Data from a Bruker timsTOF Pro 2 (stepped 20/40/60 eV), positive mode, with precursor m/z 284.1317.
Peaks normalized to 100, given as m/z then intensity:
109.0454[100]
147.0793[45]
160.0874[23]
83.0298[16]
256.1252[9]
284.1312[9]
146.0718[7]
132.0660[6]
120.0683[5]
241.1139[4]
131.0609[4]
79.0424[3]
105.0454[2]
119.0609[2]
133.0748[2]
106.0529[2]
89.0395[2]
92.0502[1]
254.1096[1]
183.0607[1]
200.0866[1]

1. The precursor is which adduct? [M+H]+
2. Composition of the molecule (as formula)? C15H14FN5
3. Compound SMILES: Cc1nnnn1-c1cccc(NCc2ccccc2F)c1
